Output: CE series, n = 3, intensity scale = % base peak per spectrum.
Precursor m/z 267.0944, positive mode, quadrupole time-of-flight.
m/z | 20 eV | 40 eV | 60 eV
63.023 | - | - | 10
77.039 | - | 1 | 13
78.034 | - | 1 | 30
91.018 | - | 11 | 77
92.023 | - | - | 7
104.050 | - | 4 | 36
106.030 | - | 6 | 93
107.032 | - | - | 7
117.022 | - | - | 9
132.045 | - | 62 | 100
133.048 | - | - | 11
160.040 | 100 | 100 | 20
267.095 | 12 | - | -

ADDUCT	[M+H]+
FRAGMENTS	160.040 C9H6NO2+, 104.050 C4H7FNO+
FORMULA	C13H12F2N2O2
SMILES	Cc1nc2c(C(=O)N3CC(F)C(F)C3)cccc2o1
NAME	4-[(3R,4S)-3,4-difluoropyrrolidine-1-carbonyl]-2-methyl-1,3-benzoxazole
